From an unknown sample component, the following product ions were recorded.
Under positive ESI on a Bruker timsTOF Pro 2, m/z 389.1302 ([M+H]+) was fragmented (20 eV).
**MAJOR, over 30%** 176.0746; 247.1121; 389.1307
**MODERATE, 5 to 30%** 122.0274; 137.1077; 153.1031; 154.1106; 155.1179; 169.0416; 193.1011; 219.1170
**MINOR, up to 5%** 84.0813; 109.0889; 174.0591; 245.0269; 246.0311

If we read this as [M+H]+, the neutral should be 389.1302 - 1.0073 = 388.1229 Da.
Note: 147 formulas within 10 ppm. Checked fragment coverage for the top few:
C10H16F4N8O4 -0.4 ppm, 98%
C13H26FN2O6PS -1.0 ppm, 99%
C17H25ClN2O4S +1.5 ppm, 98%
C16H25N2O5PS +1.9 ppm, 99%
C14H27F2N2O2PS2 +2.5 ppm, 99%
NOTE: C17H25ClN2O4S and C16H25N2O5PS tie on coverage -> reporting C17H25ClN2O4S (+1.5 ppm, RDBE 6)
Breaking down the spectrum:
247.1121 C10H19N2O3S+, loss of C7H7ClO
176.0746 C7H14NO2S+, loss of C10H12ClNO2
169.0416 C9H10ClO+, loss of C8H16N2O3S
154.1106 C8H14N2O+, loss of C9H12ClO3S
153.1031 C8H13N2O+, loss of C9H13ClO3S
This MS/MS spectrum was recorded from CCS(=O)(=O)N1CCC(NC(=O)C(C)Oc2ccc(Cl)cc2C)CC1, which has the formula C17H25ClN2O4S.
